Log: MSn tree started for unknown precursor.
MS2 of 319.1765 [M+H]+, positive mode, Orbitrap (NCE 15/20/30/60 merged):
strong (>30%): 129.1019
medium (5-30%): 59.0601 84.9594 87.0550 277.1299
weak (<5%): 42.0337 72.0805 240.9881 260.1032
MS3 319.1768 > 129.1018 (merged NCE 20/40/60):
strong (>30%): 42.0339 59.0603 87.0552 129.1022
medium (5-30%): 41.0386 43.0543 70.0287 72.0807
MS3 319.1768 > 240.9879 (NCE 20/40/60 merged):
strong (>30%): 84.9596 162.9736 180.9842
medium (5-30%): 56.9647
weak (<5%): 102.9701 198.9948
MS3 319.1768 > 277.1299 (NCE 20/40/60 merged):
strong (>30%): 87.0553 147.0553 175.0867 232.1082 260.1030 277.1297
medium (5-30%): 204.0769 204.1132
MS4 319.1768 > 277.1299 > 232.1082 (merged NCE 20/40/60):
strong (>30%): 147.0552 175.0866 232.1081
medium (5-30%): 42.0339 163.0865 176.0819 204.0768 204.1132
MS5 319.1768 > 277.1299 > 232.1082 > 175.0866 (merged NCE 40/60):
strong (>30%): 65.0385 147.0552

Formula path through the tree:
C16H23N4O3+ -(C10H10N2O2)-> C6H13N2O+
C16H23N4O3+ -(C3H6)-> C13H17N4O3+ -(CH3NO)-> C12H14N3O2+ -(C2H3NO)-> C10H11N2O+
Q: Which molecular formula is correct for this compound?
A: C16H22N4O3
Q: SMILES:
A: CCOc1ccc(-c2noc(CN(CC(N)=O)C(C)C)n2)cc1
